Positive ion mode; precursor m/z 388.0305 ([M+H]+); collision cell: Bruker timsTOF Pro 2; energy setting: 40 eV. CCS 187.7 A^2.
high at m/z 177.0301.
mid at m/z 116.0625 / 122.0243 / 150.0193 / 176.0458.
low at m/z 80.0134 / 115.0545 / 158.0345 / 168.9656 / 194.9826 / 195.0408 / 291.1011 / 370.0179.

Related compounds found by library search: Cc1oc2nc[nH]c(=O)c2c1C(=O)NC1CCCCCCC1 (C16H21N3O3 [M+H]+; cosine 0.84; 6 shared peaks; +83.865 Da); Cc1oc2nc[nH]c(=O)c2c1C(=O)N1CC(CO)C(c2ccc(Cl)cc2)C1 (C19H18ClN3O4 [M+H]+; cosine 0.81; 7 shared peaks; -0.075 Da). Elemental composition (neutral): C17H14BrN3O3. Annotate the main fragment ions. 177.0301 C8H5N2O3+, 176.0458 C8H6N3O2+, 116.0625 C9H8+. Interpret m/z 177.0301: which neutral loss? C9H10BrN. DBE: 12. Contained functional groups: amide, benzene ring, furan, pyrimidine, aryl bromide. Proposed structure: Cc1oc2nc[nH]c(=O)c2c1C(=O)NC1CC1c1ccc(Br)cc1.
